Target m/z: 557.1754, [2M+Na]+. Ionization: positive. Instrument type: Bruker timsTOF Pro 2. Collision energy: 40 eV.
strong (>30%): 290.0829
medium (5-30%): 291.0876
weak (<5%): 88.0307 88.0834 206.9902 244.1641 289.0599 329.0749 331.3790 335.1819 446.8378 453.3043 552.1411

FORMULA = C13H17NO3S
FRAGMENTS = 290.0829 C13H17NNaO3S+
GROUPS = carboxylic acid, amide, pyrrolidine, thiophene
SMILES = N1(C(=O)c2sccc2C(C)C)CCC(C(=O)O)C1
